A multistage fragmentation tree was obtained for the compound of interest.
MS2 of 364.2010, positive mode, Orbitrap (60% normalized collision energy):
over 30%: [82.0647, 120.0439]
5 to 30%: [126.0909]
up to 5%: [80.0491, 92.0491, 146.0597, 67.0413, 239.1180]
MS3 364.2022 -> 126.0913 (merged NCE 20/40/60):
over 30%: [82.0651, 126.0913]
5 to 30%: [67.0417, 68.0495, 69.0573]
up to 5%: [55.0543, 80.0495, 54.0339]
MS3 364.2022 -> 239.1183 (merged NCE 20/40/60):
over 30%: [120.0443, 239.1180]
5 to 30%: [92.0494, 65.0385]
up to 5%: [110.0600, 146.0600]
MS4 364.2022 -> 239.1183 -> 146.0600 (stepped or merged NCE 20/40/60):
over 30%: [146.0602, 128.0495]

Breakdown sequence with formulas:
C22H26N3O2+ -(C15H14N2O)-> C7H12NO+
C22H26N3O2+ -(C7H11NO)-> C15H15N2O+ -(C6H7N)-> C9H8NO+
Question: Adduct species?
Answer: [M+H]+
Question: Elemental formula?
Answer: C22H25N3O2
Question: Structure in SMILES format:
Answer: O=C(CCC1CCNC1)Nc1ccc(C(=O)N2CCc3ccccc32)cc1
